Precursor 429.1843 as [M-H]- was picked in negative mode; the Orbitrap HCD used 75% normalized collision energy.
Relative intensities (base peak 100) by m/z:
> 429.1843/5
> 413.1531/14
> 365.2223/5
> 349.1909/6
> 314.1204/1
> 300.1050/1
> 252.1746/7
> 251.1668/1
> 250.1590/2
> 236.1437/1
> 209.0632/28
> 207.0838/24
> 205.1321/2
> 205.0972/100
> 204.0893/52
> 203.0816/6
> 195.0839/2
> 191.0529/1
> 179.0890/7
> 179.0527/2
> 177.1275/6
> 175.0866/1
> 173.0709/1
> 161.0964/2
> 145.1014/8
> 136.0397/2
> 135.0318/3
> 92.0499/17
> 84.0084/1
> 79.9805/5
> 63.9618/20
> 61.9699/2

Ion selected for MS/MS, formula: C23H29N2O4S-
For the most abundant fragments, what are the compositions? 413.1531 C22H25N2O4S-, 209.0632 C11H13O2S-, 207.0838 C12H15OS-, 205.0972 C11H13N2O2-, 204.0893 C11H12N2O2-, 145.1014 C11H13-, 92.0499 C6H6N-, 63.9618 O2S-
Which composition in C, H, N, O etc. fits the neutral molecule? C23H30N2O4S
Double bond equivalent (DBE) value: 10
Which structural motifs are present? amide, aniline nitrogen, sulfonamide, benzene ring, morpholine
Predicted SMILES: Cc1cc(C(C)(C)C)cc(S(=O)(=O)Nc2ccc(C(=O)N3CCOCC3)cc2)c1C
What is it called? 5-tert-butyl-2,3-dimethyl-N-[4-(4-morpholinylcarbonyl)phenyl]benzenesulfonamide
